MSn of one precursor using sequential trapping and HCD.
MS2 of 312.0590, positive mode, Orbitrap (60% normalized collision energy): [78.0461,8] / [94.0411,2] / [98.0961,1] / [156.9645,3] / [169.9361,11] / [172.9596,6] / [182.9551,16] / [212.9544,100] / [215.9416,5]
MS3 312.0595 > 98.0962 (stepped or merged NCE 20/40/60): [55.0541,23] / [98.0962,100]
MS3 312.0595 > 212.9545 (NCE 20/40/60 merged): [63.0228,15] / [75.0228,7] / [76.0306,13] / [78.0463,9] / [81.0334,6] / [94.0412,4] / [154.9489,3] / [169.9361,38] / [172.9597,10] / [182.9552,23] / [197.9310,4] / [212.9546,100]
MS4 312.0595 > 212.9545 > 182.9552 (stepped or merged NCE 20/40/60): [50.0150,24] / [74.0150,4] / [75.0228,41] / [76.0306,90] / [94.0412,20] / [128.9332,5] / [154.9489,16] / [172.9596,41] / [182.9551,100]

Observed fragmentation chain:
C14H19BrNO2+ -(C8H7BrO2)-> C6H12N+
C14H19BrNO2+ -(C6H13N)-> C8H6BrO2+
{"adduct": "[M+H]+", "formula": "C14H18BrNO2", "smiles": "COc1ccc(Br)cc1C(=O)N1CCCCCC1"}
